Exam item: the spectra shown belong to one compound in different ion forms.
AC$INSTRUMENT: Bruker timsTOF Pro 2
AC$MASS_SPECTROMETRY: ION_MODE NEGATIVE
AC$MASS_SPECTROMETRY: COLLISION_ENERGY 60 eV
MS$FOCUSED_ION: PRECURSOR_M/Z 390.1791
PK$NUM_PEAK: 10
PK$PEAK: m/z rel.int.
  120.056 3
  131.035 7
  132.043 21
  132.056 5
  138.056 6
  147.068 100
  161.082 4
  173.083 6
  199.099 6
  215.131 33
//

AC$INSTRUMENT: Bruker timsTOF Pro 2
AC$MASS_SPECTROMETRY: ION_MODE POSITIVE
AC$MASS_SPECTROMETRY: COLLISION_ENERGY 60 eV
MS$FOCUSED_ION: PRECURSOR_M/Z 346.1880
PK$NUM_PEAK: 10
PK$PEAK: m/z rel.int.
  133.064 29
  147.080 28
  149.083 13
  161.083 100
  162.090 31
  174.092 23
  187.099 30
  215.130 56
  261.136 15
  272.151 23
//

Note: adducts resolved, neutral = 345.1809 from 390.1791 as [M+HCOO]-, 345.1807 from 346.1880 as [M+H]+.
- Give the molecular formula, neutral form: C17H23N5O3
- Annotated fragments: from the [M+HCOO]- precursor, 215.131 C12H15N4-, 199.099 C11H11N4-, 173.083 C9H9N4-, 147.068 C7H7N4-, 138.056 C7H8NO2-
- What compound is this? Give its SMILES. CCOC(=O)CNC(=O)C1CCN(c2ccnc3c2cnn3C)CC1
- Title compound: ethyl 2-[(1-{1-methyl-1H-pyrazolo[3,4-b]pyridin-4-yl}piperidin-4-yl)formamido]acetate
